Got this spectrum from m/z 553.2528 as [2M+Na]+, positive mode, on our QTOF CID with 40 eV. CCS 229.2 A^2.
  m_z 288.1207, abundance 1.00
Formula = C14H19NO4
Precursor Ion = C28H38N2NaO8+
